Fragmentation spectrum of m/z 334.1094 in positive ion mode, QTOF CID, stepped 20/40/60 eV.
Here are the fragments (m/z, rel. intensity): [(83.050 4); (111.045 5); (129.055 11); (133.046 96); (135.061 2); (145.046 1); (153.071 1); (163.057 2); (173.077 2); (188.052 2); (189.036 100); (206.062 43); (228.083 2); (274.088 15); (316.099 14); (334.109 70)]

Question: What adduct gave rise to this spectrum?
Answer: [M+H]+
Question: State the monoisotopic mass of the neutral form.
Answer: 333.1013
Question: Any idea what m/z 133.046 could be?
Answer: C9H6F+
Question: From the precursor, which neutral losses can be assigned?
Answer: H2O (water) to 316.099, C2H4O2 (acetic acid) to 274.088
Question: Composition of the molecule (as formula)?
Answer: C17H16FNO5
Question: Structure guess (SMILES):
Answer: O=C(O)CC1(NC(=O)c2ccc(-c3ccc(F)cc3)o2)CCOC1
Question: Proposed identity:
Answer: 2-{3-[5-(4-fluorophenyl)furan-2-amido]oxolan-3-yl}acetic acid
